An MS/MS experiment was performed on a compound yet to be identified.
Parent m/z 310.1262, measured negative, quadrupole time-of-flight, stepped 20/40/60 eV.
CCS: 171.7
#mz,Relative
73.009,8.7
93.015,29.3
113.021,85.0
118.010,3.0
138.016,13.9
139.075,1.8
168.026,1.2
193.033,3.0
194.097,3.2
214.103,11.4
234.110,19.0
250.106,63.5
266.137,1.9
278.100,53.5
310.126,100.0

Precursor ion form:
[M-H]-
What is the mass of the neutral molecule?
311.1333
Product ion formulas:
278.100 C15H14F2NO2-; 250.106 C14H14F2NO-; 234.110 C14H14F2N-; 113.021 C6H3F2-; 93.015 C6H2F-
Parent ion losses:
CH4O (methanol) to 278.100
Formula:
C16H19F2NO3
Degree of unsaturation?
7
Annotated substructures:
ester, amide, methoxy, benzene ring, aryl fluoride
SMILES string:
COC(=O)C1(NC(=O)c2ccc(F)c(F)c2)CCC(C)CC1
State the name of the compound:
methyl 1-(3,4-difluorobenzamido)-4-methylcyclohexane-1-carboxylate
